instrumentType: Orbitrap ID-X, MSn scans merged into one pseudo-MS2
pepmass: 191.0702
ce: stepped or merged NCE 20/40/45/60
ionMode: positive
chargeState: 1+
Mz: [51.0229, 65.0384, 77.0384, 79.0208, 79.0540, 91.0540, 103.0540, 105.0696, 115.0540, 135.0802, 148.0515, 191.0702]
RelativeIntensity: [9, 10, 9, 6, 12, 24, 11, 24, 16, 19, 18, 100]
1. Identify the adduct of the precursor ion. [M+H]+
2. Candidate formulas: C11H10O3 (-0.4 ppm), C9H12F2S (+0.8 ppm), C6H11ClN4O (+4.1 ppm)
3. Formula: C11H10O3
4. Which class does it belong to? Phenylpropanoids and polyketides / Coumarins and derivatives
5. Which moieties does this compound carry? methoxy; benzene ring
6. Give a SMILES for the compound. COc1ccc2oc(=O)cc(C)c2c1
7. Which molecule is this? 6-Methoxy-4-methylcoumarin
